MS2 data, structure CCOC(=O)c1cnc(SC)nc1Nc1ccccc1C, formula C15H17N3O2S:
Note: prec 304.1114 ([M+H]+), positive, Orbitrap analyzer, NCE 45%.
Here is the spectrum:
30-100%: 258.0695 [C13H12N3OS+], 185.0709, 276.0802 [C13H14N3O2S+], 203.0814. 5-30%: 142.0651, 232.0905 [C12H14N3S+], 159.0915.
